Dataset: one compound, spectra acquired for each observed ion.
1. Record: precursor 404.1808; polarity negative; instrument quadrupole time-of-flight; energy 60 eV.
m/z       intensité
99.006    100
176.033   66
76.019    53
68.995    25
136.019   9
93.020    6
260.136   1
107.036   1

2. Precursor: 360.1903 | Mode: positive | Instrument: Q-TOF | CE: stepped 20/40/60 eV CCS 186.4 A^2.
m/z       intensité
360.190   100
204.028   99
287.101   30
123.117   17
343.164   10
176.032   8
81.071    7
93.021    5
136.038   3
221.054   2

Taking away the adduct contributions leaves 359.1826 from 404.1808 as [M+HCOO]-; 359.1830 from 360.1903 as [M+H]+.
Question: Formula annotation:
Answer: C17H24F3N3O2
Question: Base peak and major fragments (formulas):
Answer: from the [M+H]+ precursor, 343.164 C17H22F3N2O2+, 287.101 C13H14F3N2O2+, 204.028 C8H5F3NO2+, 176.032 C7H5F3NO+, 123.117 C9H15+
Question: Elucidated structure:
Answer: CC1(C)CC(NC(=O)c2ccc(OCC(F)(F)F)nc2)CC(C)(C)N1
